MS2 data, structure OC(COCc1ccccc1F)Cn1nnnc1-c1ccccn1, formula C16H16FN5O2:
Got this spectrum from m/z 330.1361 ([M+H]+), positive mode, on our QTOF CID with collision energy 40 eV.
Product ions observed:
- MEDIUM [5-30%]: 78.0345, 92.0501, 106.0290, 180.0817, 198.0720
- TALL [above 30% of base peak]: 109.0452
Collision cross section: 170.8
